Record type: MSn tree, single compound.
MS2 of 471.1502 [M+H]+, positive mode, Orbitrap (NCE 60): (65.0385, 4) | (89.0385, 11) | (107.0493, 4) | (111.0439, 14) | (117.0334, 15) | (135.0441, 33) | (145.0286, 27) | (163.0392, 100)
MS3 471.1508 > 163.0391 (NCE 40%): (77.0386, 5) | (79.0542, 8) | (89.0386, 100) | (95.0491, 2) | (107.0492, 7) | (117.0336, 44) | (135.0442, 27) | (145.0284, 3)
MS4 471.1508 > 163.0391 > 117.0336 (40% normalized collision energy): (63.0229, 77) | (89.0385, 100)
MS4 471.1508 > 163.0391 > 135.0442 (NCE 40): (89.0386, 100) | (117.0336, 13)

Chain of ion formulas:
C21H27O12+ -(C12H20O9)-> C9H7O3+ -(CH2O2)-> C8H5O+
C21H27O12+ -(C12H20O9)-> C9H7O3+ -(CO)-> C8H7O2+
FORMULA: C21H26O12
SMILES: O=C(C=Cc1ccc(O)c(O)c1)OC1C(O)C=CC(OC2OC(CO)C(O)C(O)C2O)C1O
